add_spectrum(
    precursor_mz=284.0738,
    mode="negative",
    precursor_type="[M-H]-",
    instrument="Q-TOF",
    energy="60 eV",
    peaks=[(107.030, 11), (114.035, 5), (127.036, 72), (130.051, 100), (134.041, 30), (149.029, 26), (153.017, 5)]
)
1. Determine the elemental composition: C13H13F2NO4
2. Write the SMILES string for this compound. O=C(O)C1CN(C(=O)Cc2c(F)cccc2F)CCO1
